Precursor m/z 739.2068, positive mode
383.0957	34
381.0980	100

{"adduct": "[2M+Na]+", "neutral_mass": "358.1084", "formula": "C19H19ClN2O3", "precursor_ion": "C38H38Cl2N4NaO6+", "instrument": "Bruker timsTOF Pro 2", "collision_energy": "40 eV", "ccs": "255.4"}
